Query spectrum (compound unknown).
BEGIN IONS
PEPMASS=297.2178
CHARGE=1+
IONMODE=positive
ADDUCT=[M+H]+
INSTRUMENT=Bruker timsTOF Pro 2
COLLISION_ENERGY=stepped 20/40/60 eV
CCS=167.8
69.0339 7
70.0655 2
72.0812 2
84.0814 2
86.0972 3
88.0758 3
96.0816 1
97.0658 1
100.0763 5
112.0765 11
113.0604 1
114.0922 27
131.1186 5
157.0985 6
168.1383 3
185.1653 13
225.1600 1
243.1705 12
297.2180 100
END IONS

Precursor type [M+H]+; M(neutral) = 297.2178 - 1.0073 = 296.2105 Da.
Got 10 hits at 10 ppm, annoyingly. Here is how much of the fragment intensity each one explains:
C9H28N8OS -0.5 ppm, 66%
C16H28N2O3 +1.8 ppm, 100%
C10H29N6O2P +5.3 ppm, 74%
C9H25FN8O2 +7.0 ppm, 74%
The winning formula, C16H28N2O3, shows a +1.8 ppm deviation and RDBE 4.
Interpreting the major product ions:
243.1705 C12H23N2O3+, loss of C4H6
185.1653 C10H21N2O+, loss of C6H8O2
114.0922 C6H12NO+, loss of C10H17NO2
112.0765 C6H10NO+, loss of C10H19NO2
69.0339 C4H5O+, loss of C12H24N2O2
Pieces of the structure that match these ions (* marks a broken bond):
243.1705 *N(CC1CN(C)CCO1)C(=O)C1CCOC1C
185.1653 *N(CC1CC1)CC1CN(C)CCO1
114.0922 *CC1CN(C)CCO1
112.0765 *CC1CN(C)CCO1
The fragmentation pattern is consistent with CC1OCCC1C(=O)N(CC1CC1)CC1CN(C)CCO1, formula C16H28N2O3.
